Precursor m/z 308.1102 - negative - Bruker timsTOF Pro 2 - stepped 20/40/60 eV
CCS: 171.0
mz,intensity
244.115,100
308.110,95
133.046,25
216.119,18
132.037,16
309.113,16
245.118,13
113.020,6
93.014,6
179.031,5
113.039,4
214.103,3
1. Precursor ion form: [M-H]-
2. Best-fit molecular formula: C16H17F2NO3
3. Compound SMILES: O=C(O)C1CCCCN1C(=O)C1CC1c1ccc(F)cc1F
